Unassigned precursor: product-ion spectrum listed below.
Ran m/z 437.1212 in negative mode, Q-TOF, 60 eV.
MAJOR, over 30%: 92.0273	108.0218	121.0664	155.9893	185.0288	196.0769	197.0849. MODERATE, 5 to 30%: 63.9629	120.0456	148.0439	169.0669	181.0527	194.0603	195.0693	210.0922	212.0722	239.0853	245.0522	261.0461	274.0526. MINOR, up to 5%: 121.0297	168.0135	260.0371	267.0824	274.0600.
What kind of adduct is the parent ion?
[M-H]-
Determine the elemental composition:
C20H26N2O5S2
Which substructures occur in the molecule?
aniline nitrogen, sulfonamide, benzene ring, piperidine
Deduced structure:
CCOc1ccc(S(=O)(=O)Nc2cc(S(=O)(=O)N3CCCCC3)ccc2C)cc1
